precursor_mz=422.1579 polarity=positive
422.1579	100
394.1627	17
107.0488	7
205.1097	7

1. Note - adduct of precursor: [M+Na]+
2. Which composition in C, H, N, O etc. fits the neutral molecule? C22H25NO6
3. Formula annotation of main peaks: 394.1627 C21H25NNaO5+, 205.1097 C12H15NO2+, 107.0488 C7H7O+
4. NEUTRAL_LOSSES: CO (carbon monoxide) to 394.1627
5. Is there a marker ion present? 107.0488 = hydroxybenzyl
6. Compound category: Tropones
7. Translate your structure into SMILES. COc1cc2c(c(OC)c1OC)-c1ccc(OC)c(=O)cc1C(NC(C)=O)CC2
8. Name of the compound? colchicine
9. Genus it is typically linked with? Colchicum
10. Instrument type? Orbitrap ID-X
11. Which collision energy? merged NCE 20/30/60
